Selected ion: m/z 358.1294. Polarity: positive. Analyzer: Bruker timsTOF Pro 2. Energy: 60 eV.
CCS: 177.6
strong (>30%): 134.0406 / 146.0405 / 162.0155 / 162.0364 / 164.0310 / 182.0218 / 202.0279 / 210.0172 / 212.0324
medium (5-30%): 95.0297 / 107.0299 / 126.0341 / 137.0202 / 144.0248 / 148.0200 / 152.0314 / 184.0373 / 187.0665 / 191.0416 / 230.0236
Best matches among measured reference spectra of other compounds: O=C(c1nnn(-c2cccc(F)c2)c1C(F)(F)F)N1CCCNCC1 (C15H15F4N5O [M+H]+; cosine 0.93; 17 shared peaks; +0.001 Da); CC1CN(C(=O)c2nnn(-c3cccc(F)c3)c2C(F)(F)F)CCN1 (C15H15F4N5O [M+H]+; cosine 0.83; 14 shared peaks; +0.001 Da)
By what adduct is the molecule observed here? [M+H]+
Possible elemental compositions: C15H15F4N5O (+2.4 ppm), C13H20N5O5P (+5.4 ppm), C18H20N3O3P (-5.9 ppm); 73 CHNOPSFCl formulas within 10 ppm
Determine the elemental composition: C15H15F4N5O
Write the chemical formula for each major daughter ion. 95.0297 C6H4F+
What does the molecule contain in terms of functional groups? amide; secondary amine; benzene ring; trifluoromethyl; aryl fluoride
Connectivity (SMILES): C(=O)(c1nnn(-c2ccccc2F)c1C(F)(F)F)N1CCCNCC1
